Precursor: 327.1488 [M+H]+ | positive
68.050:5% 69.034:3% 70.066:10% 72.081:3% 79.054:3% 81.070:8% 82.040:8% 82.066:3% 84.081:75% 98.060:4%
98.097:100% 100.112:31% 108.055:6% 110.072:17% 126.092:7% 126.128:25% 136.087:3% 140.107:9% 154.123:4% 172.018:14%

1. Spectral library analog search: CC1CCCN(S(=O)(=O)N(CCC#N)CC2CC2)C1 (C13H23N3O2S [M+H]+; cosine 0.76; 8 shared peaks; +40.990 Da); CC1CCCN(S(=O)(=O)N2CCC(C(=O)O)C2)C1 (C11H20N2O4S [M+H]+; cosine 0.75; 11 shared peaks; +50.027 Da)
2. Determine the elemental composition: C14H22N4O3S
3. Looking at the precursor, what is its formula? C14H23N4O3S+
4. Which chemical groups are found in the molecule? amide; sulfone
5. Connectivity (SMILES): CC(C(=O)N1CCCCCC1)S(=O)(=O)c1n[nH]c(C2CC2)n1
6. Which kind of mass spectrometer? Bruker timsTOF Pro 2
7. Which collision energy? 60 eV
8. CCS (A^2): 176.3
